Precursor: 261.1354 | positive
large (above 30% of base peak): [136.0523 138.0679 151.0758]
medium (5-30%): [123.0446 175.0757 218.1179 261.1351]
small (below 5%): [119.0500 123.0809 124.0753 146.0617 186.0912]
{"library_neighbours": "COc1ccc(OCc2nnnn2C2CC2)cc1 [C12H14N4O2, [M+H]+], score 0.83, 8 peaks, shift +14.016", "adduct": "[M+H]+", "neutral_mass": "260.1273", "formula": "C13H16N4O2", "fragments": "151.0758 C9H11O2+, 123.0446 C7H7O2+", "name": "1-cyclopropyl-5-[(2-methoxy-4-methylphenoxy)methyl]-1H-1,2,3,4-tetrazole", "smiles": "COc1cc(C)ccc1OCc1nnnn1C1CC1", "instrument": "Bruker timsTOF Pro 2", "collision_energy": "20 eV"}
